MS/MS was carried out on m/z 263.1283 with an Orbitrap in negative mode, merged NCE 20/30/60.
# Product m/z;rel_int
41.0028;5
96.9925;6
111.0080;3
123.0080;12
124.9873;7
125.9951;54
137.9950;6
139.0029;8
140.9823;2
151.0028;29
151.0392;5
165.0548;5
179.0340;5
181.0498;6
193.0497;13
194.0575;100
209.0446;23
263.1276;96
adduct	[M-H]-
neutral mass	264.1362
formula	C15H20O4
rdbe	6
class	Organic acids and derivatives / Vinylogous acids
np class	Terpenoids > Meroterpenoids
smiles	CC(C)=CCC1(CC=C(C)C)C(=O)C(O)=C(O)C1=O
name	hulupinic acid
